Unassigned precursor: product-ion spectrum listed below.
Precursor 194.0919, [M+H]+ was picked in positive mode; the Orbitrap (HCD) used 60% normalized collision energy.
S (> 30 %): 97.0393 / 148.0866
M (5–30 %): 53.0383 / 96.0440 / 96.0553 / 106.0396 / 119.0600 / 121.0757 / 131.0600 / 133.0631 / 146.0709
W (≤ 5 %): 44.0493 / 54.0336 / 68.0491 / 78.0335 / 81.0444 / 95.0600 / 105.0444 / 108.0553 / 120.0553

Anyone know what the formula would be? C9H11N3O2. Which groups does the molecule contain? carboxylic acid; aniline nitrogen; pyrrolidine; pyrimidine. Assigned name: 1-(pyrimidin-2-yl)pyrrolidine-2-carboxylic acid. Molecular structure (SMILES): N1(c2ncccn2)CCCC1C(=O)O.
